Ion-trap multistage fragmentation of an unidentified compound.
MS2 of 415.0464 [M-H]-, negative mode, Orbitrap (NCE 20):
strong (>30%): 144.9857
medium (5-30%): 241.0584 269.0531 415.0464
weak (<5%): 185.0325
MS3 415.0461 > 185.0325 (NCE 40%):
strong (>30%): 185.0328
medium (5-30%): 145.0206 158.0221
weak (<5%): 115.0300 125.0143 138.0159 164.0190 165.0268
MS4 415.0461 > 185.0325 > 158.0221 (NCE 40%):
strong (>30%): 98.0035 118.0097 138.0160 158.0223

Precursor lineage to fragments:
C18H12ClF4N2O3- -(C10H8ClFO3)-> C8H4F3N2- -(CHN)-> C7H3F3N-
- Suggest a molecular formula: C18H13ClF4N2O3
- Inferred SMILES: FC(F)(F)c1cc(NC(=O)C(C)(O)COc2ccc(Cl)c(F)c2)ccc1C#N
- Which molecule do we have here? S-23
